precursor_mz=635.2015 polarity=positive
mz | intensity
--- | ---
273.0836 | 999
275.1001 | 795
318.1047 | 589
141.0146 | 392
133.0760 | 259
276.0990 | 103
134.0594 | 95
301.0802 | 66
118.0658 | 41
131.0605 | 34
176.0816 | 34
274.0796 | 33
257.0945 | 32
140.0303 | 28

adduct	[2M+H]+
formula	C16H13F2N3O2
smiles	NC(=O)N1CCc2cc(NC(=O)c3c(F)cccc3F)ccc21
name	5-(2,6-difluorobenzamido)-2,3-dihydro-1H-indole-1-carboxamide
instrument	Bruker timsTOF Pro 2
collision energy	60 eV
ccs	239.9
